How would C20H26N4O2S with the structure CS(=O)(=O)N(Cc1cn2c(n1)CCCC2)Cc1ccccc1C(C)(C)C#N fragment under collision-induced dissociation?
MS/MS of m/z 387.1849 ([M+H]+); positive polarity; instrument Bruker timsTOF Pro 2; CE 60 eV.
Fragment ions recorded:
+++ >30%: 135.092 [C8H11N2+]. ++ 5-30%: 107.061 [C6H7N2+]	120.068 [C7H8N2+]. + <5%: 91.055 [C7H7+]	94.053 [C5H6N2+]	108.081	118.065 [C8H8N+]	143.074 [C10H9N+].
